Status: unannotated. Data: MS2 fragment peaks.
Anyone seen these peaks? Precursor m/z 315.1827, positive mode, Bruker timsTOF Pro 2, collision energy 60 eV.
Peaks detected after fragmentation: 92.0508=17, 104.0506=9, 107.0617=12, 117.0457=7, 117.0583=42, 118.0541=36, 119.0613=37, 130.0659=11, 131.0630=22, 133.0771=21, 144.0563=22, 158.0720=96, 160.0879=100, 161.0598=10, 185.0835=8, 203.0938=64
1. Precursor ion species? [M+H]+
2. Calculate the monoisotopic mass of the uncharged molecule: 314.1743
3. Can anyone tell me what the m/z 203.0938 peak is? C10H11N4O+
4. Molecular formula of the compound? C17H22N4O2
5. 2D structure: Cn1cc(-c2cncc(C(=O)NC3CCC(CO)CC3)c2)cn1
